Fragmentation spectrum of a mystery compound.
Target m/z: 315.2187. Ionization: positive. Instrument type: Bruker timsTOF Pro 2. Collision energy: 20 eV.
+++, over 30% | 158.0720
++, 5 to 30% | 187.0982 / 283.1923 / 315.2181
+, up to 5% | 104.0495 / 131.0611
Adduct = [M+H]+
Neutral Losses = CH4O (methanol) to 283.1923
Formula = C18H26N4O
Smiles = c1ncnn1-c1ccc(CNCC(OC)C2CCCCC2)cc1
